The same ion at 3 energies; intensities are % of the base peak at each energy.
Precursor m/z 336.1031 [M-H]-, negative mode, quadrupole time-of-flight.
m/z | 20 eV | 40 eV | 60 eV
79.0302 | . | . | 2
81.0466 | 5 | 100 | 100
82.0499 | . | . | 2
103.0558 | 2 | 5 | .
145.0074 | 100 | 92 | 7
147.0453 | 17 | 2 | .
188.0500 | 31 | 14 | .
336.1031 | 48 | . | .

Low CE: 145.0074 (C4H5N2O2S-) most intense. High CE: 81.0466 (C4H5N2-) most intense.
Q: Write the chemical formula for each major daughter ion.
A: 188.0500 C6H10N3O2S-, 147.0453 C9H7O2-, 145.0074 C4H5N2O2S-, 81.0466 C4H5N2-
Q: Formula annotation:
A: C15H19N3O4S
Q: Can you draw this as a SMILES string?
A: CCN(C(Cc1ccccc1)C(=O)O)S(=O)(=O)c1cnn(C)c1
